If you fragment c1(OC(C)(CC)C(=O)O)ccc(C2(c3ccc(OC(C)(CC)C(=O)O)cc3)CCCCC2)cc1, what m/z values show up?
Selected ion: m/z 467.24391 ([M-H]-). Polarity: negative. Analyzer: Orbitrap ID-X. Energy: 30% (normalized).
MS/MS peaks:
ProductMz: 99.04492,267.13824,367.19062
Int.: 999,787,247
